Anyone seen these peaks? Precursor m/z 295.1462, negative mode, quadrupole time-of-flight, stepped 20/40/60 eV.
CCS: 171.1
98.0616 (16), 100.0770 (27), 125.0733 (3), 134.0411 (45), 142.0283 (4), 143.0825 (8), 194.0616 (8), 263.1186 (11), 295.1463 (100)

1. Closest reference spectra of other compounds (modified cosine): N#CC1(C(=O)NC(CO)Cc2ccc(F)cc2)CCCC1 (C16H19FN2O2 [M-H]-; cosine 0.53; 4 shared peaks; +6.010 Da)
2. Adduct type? [M-H]-
3. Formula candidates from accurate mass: C15H21FN2O3 (-0.5 ppm), C8H18F2N8O2 (+4.7 ppm), C10H25ClN6S (-5.1 ppm), C15H24ClF3 (+5.4 ppm), C13H18F2N6 (-8.9 ppm); 23 CHNOPSFCl formulas within 10 ppm
4. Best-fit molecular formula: C15H21FN2O3
5. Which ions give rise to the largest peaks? 263.1186 C14H16FN2O2-; 143.0825 C6H11N2O2-; 142.0283 C9H4NO-; 134.0411 C8H5FN-; 100.0770 C5H10NO-; 98.0616 C5H8NO-
6. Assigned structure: COC(CNC(=O)N1CCCC1CO)c1ccc(F)cc1
